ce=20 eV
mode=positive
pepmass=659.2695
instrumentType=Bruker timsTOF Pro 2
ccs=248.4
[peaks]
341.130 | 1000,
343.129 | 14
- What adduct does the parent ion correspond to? [2M+Na]+
- From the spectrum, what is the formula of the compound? C17H22N2O2S
